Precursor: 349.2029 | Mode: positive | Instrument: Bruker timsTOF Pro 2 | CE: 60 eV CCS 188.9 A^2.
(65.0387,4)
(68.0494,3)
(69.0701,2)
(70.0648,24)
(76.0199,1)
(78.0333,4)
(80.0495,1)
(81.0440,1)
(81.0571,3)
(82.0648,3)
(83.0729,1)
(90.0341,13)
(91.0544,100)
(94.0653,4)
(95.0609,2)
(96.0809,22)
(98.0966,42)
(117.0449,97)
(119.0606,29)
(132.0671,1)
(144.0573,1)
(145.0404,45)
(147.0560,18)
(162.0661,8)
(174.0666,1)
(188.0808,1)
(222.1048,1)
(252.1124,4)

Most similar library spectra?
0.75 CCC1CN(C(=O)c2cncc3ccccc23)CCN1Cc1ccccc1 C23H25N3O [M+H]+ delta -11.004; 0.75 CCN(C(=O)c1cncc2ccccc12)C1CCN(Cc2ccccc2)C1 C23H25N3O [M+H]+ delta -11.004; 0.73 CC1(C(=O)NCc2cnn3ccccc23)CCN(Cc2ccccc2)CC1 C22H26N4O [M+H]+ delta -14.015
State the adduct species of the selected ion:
[M+H]+
Q: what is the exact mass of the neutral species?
348.1950
From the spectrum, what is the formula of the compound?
C21H24N4O
Interpreted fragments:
145.0404 C8H5N2O+, 119.0606 C7H7N2+, 117.0449 C7H5N2+, 98.0966 C6H12N+, 91.0544 C7H7+
Which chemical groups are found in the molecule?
amide; tertiary amine; benzene ring; pyridine; piperidine; imidazole
2D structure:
N1(C)CCC(N(Cc2ccccc2)C(=O)c2ccc3nccn3c2)CC1
